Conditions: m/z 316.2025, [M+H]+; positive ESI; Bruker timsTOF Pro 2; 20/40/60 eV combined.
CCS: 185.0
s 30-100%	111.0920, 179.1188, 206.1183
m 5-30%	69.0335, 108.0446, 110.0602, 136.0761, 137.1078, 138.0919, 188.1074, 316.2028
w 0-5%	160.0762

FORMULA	C18H25N3O2
SMILES	CCOc1ccc(NC(=O)CC(C)n2nc(C)c(C)c2C)cc1
